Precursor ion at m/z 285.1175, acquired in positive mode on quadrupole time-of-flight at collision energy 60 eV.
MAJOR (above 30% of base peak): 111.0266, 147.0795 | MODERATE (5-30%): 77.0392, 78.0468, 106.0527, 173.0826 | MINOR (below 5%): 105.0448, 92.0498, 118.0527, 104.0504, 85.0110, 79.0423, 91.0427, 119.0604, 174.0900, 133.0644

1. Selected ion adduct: [M+H]+
2. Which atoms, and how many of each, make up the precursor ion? C15H17N4S+
3. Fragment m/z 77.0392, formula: C6H5+
4. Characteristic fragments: 77.0392 = phenyl
5. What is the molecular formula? C15H16N4S
6. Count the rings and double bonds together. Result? 10
7. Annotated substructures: aniline nitrogen, benzene ring, thiophene
8. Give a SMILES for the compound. Cc1ccc(CNc2cccc(-c3n[nH]c(C)n3)c2)s1
